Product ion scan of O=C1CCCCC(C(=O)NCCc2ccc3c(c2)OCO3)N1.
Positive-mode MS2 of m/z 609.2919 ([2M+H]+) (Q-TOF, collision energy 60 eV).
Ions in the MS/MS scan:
DOMINANT:
112.076, 149.061, 166.087, 305.150
INTERMEDIATE:
287.140
MINOR:
94.066, 119.050
Collision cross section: 237.1
